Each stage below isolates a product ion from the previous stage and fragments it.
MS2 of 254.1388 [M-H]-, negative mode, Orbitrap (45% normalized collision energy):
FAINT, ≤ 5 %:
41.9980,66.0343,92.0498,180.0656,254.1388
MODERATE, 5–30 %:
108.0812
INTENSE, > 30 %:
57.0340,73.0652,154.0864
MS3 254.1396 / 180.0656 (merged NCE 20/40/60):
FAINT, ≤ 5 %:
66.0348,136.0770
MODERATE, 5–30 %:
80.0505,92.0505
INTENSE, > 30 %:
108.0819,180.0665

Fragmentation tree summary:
C13H20NO4-, minus C4H10O gives C9H10NO3-
Question: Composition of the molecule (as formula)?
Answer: C13H21NO4
Question: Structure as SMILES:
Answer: CC(C)(C)OC(=O)N1CC2C(C1C(=O)O)C2(C)C
